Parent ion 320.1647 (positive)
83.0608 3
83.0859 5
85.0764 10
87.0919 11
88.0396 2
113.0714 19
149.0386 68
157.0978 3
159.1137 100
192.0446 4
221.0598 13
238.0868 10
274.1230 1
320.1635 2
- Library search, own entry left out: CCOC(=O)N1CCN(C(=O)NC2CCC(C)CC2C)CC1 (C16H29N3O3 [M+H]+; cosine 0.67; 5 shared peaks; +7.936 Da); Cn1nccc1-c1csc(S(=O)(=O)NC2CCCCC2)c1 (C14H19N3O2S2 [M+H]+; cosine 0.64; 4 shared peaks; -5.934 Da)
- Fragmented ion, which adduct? [M+H]+
- exact_mass_neutral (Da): 319.1566
- Candidate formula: C13H25N3O4S
- Label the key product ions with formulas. 238.0868 C7H16N3O4S+, 221.0598 C7H13N2O4S+, 159.1137 C7H15N2O2+, 113.0714 C5H9N2O+, 87.0919 C4H11N2+, 85.0764 C4H9N2+, 83.0859 C6H11+
- Molecule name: ethyl 4-(cyclohexylsulfamoyl)piperazine-1-carboxylate
- Suggested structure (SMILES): CCOC(=O)N1CCN(S(=O)(=O)NC2CCCCC2)CC1
- Which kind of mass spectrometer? Bruker timsTOF Pro 2
- Collision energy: 20/40/60 eV combined
- Collision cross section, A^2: 173.3
